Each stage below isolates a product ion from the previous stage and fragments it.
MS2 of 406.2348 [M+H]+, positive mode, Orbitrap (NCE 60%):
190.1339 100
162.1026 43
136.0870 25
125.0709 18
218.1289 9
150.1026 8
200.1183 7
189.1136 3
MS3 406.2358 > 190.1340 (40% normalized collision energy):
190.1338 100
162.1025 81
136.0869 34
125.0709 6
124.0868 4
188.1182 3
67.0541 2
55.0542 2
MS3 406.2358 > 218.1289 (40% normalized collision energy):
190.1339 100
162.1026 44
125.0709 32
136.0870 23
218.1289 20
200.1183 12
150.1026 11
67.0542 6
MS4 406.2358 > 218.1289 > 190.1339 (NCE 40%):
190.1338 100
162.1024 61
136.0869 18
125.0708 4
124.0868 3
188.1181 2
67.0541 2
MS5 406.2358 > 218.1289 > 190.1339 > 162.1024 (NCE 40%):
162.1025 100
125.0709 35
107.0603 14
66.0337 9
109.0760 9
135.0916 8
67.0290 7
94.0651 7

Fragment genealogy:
C22H28N7O+ -(C11H12N4O)-> C11H16N3+
C22H28N7O+ -(C10H12N4)-> C12H16N3O+ -(CO)-> C11H16N3+ -(C2H4)-> C9H12N3+
1. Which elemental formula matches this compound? C22H27N7O
2. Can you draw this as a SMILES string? Cc1cc(C)nc(N2CCCC(C(=O)Nc3n[nH]c(CCc4ccccc4)n3)C2)n1
3. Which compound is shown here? 1-(4,6-dimethylpyrimidin-2-yl)-N-[3-(2-phenylethyl)-1H-1,2,4-triazol-5-yl]piperidine-3-carboxamide
